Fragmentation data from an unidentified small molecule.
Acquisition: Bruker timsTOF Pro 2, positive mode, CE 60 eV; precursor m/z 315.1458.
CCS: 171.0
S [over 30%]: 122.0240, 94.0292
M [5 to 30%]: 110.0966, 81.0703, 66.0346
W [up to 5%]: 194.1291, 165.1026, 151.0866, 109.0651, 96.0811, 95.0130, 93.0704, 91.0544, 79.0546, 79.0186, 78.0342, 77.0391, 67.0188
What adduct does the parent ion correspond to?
[M+H]+
Elemental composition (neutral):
C16H18N4O3
Give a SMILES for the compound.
Cc1noc(C23CCCC2CN(C(=O)c2ccc(O)nc2)C3)n1
